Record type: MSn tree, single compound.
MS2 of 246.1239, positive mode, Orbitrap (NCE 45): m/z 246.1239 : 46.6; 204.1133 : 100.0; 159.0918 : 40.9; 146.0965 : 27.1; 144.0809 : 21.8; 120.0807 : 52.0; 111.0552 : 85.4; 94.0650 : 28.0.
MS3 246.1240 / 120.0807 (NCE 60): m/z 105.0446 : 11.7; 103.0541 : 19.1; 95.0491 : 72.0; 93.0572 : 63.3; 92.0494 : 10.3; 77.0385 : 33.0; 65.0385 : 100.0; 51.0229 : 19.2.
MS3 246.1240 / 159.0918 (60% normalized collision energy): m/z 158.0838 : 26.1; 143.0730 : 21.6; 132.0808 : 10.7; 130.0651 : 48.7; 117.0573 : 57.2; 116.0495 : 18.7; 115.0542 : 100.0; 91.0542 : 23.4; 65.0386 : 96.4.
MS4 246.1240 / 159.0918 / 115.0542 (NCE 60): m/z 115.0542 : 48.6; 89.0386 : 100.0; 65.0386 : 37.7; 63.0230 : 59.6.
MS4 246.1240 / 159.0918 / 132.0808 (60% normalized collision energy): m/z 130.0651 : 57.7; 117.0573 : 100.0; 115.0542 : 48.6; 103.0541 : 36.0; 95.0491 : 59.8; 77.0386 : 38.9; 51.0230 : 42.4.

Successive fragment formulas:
C13H16N3O2+, minus C3H5NO2 gives C10H11N2+, minus CH4N2 gives C9H7+
C13H16N3O2+, minus C3H5NO2 gives C10H11N2+, minus CHN gives C9H10N+
What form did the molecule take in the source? [M+H]+. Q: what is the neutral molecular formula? C13H15N3O2. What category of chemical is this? Anilides. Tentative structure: CC(=O)Nc1ccc(C2=NNC(=O)CC2C)cc1.
